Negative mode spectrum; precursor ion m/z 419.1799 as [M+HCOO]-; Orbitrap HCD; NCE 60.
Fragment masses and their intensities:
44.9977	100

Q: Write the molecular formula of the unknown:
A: C18H25F3N2O3
Q: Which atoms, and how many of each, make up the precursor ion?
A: C19H26F3N2O5-
Q: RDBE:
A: 6
Q: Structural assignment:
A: FC(F)(F)COCc1ccc(CNC(=O)NC(C)CC2CCOC2)cc1
